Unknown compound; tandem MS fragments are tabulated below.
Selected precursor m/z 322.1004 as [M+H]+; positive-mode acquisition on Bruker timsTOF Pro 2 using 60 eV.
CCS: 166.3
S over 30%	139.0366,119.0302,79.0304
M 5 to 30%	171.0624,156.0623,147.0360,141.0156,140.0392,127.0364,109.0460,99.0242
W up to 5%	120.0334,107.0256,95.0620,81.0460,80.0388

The [M+H]+ assignment implies a neutral mass of 322.1004 - 1.0073 = 321.0931 Da.
Formula: C15H13F2N3O3, +1.9 ppm, RDBE 10 (one of 62 candidates at 10 ppm).
Working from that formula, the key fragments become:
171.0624 C9H9F2O+, loss of C6H5N3O2
156.0623 C8H8F2N+, loss of C7H6N2O3
139.0366 C8H5F2+, loss of C7H9N3O3
Bond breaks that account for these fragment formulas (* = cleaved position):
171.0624 *C(=O)C(*)(C)c1cc(F)ccc1F
156.0623 *NC(*)(C)c1cc(F)ccc1F
139.0366 *C(*)(C)c1cc(F)ccc1F
Structure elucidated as COC(=O)C(C)(NC(=O)c1cnccn1)c1cc(F)ccc1F; its formula is C15H13F2N3O3.
Chiral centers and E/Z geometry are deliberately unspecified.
